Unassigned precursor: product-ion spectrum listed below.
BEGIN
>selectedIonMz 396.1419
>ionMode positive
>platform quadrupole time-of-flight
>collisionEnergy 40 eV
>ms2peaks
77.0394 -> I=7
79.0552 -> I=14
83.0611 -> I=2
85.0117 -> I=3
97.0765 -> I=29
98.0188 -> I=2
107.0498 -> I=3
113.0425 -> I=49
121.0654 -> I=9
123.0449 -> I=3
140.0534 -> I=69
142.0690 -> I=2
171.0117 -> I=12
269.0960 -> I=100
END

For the [M+H]+ case the neutral comes to 396.1419 - 1.0073 = 395.1346 Da.
Mass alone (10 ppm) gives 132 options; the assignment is C18H25N3O3S2, error +2.3 ppm, RDBE 8.
Annotated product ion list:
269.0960 C12H17N2O3S+, loss of C6H9NS
171.0117 C7H7O3S+, loss of C11H19N3S
140.0534 C7H10NS+, loss of C11H16N2O3S
97.0765 C5H9N2+, loss of C13H17NO3S2
79.0552 C6H7+, loss of C12H19N3O3S2
77.0394 C6H5+, loss of C12H21N3O3S2; phenyl
Pieces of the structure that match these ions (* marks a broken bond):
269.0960 *CN1CCN(S(=O)(=O)c2ccc(OC)cc2)CC1
171.0117 *S(=O)(=O)c1ccc(OC)cc1
140.0534 *Cc1ncc(C(C)C)s1
97.0765 *CN1CCN(*)CC1
The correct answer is 1-(4-methoxybenzenesulfonyl)-4-{[5-(propan-2-yl)-1,3-thiazol-2-yl]methyl}piperazine, C18H25N3O3S2, SMILES COc1ccc(S(=O)(=O)N2CCN(Cc3ncc(C(C)C)s3)CC2)cc1.
